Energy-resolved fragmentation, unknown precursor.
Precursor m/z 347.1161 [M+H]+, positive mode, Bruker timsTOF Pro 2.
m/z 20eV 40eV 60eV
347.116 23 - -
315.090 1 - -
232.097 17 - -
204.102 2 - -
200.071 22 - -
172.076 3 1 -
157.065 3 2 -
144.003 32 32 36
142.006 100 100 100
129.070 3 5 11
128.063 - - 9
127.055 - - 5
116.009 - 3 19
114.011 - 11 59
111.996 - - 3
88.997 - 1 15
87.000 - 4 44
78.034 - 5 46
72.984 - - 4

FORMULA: C18H19ClN2O3
SMILES: COC(=O)C1CN(C(=O)c2cc(Cl)cn2C)CC1c1ccccc1
